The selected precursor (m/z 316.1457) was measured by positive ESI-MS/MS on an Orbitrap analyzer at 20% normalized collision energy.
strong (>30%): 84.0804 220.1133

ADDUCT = [M+H]+
NEUTRAL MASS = 315.1383
FORMULA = C17H18FN3O2
DIAGNOSTIC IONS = 84.0804 = tetrahydropyridinium (piperidine type)
RDBE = 10
SMILES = c1cc(CC(=O)N2CCCC(Oc3cnccn3)C2)ccc1F
